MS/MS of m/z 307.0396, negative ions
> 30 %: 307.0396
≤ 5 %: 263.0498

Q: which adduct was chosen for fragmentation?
[M-H]-
Mass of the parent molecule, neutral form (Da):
308.0467
Formulas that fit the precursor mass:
C13H12N2O5S (+0.6 ppm), C8H15F2O8P (-1.2 ppm), C14H5FN6O2 (+3.5 ppm), C10H19ClF2O2S2 (-4.6 ppm); 44 CHNOPSFCl formulas within 5 ppm
Assigned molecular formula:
C13H12N2O5S
Annotate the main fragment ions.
263.0498 C12H11N2O3S-
Structure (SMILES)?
COc1ccc(S(=O)(=O)Nc2ccc(C(=O)O)cc2)cn1
Instrument:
Orbitrap ID-X
Energy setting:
NCE 20%
